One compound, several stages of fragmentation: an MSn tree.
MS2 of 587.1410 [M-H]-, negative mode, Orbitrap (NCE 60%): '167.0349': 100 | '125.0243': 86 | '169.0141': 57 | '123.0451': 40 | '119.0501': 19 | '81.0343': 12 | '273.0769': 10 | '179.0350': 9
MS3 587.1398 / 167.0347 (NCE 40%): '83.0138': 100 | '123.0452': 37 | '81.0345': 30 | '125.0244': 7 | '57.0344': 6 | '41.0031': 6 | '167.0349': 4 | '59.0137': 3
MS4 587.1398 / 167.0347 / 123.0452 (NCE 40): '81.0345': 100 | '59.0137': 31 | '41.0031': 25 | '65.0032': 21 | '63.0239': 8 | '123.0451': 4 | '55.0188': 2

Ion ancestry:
C28H27O14-, minus C20H20O10 gives C8H7O4-, minus CO2 gives C7H7O2-
Q: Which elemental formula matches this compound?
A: C28H28O14
Q: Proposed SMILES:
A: O=C(OCC1OC(Oc2cc(O)c(C(=O)CCc3ccc(O)cc3)c(O)c2)C(O)C(O)C1O)c1cc(O)c(O)c(O)c1
